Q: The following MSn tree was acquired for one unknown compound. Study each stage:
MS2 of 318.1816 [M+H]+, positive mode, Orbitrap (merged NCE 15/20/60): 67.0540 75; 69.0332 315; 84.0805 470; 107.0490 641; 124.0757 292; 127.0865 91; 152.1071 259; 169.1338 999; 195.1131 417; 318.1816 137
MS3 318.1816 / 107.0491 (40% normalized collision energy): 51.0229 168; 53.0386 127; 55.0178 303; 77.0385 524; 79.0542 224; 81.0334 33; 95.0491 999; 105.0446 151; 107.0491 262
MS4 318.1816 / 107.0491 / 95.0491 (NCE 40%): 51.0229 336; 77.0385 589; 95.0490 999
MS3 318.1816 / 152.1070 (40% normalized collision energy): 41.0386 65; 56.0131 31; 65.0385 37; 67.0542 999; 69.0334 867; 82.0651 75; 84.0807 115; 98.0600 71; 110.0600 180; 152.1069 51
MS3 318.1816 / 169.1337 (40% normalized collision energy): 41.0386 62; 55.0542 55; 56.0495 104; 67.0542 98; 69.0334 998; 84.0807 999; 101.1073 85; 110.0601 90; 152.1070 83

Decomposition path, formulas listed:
C17H24N3O3+, minus C10H17N3O2 gives C7H7O+, minus C gives C6H7O+
C17H24N3O3+, minus C8H10N2O2 gives C9H14NO+
C17H24N3O3+, minus C8H7NO2 gives C9H17N2O+
FORMULA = C17H23N3O3
SMILES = O=C(NCc1cccc(O)c1)NC1CCN(C(=O)C2CC2)CC1
